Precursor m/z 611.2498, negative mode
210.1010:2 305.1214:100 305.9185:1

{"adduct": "[2M-H]-", "formula": "C15H16F2N4O", "precursor_ion": "C30H31F4N8O2-", "instrument": "Bruker timsTOF Pro 2", "collision_energy": "20/40/60 eV combined", "ccs": "229.3"}
